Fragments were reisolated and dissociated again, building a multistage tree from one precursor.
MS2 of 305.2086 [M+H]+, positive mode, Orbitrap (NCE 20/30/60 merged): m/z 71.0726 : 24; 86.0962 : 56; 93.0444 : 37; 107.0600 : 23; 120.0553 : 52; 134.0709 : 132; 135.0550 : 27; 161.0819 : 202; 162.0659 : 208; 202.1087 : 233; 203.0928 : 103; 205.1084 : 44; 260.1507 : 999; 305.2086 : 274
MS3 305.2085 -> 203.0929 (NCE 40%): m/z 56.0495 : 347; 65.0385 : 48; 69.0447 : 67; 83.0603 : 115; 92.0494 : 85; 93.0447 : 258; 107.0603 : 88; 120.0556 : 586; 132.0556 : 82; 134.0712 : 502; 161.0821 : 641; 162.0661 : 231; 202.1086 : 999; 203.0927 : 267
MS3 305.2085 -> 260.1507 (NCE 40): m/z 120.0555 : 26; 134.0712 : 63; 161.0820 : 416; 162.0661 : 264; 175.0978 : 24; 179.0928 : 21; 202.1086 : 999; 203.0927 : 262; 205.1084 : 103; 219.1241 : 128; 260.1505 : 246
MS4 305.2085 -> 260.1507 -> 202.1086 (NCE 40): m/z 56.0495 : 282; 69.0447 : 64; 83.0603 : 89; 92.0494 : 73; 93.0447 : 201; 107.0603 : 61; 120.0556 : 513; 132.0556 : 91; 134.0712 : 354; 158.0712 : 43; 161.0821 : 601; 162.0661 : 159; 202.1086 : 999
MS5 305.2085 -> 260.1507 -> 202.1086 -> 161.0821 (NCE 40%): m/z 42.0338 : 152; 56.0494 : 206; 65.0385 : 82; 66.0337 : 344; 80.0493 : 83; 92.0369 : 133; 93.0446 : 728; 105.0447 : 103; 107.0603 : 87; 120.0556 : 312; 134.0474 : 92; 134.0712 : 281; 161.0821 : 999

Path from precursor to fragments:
C15H25N6O+ -(C5H14N2)-> C10H11N4O+
C15H25N6O+ -(C2H7N)-> C13H18N5O+ -(C3H6O)-> C10H12N5+ -(C2H3N)-> C8H9N4+
Q: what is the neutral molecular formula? C15H24N6O
Predicted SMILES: Cc1nn(C)c(-n2ccnc2C)c1C(=O)NC(C)CN(C)C
